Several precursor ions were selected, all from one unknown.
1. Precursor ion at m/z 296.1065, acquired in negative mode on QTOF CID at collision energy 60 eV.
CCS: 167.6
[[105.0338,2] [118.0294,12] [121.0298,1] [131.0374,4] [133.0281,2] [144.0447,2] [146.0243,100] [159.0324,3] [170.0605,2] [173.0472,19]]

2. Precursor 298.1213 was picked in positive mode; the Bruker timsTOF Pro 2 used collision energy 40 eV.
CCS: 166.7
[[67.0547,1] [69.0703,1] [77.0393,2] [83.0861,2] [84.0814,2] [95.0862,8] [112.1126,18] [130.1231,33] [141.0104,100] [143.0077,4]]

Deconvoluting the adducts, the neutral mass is 297.1138 from 296.1065 as [M-H]-; 297.1140 from 298.1213 as [M+H]+.
Predicted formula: C15H20ClNO3. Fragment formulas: from the [M+H]+ precursor, 141.0104 C7H6ClO+; 130.1231 C7H16NO+; 112.1126 C7H14N+; 95.0862 C7H11+. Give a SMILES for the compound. CC1CCCN(C(=O)Cc2ccc(O)cc2Cl)C1CO.
